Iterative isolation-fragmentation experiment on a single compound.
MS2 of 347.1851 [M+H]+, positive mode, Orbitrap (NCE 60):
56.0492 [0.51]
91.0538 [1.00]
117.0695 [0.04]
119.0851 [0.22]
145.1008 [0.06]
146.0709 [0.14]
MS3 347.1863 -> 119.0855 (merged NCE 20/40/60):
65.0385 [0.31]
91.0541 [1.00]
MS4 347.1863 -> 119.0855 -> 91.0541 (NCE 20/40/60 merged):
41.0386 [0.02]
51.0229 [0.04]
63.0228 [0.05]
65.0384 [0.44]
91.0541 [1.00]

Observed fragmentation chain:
C21H23N4O+ -(C12H12N4O)-> C9H11+ -(C2H4)-> C7H7+
{"formula": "C21H22N4O", "smiles": "CCC(C(=O)N1CC(n2cc(-c3ccccc3)nn2)C1)c1ccccc1"}
